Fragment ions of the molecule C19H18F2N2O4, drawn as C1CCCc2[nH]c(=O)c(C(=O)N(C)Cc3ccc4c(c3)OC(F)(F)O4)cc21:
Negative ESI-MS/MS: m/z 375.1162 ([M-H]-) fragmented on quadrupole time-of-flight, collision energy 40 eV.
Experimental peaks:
(147.0686,0.16) (148.0765,0.27) (175.0641,0.04) (176.0714,0.12) (205.0986,1.00) (234.0930,0.43) (237.1038,0.21) (248.0974,0.22) (263.1196,0.39) (265.0987,0.05) (266.1076,0.28) (276.0914,0.12) (279.0905,0.21) (289.0992,0.06) (291.1141,0.32) (294.1013,0.12) (309.1251,0.19) (342.0832,0.30) (357.1064,0.24) (375.1171,0.22)
Collision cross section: 191.7
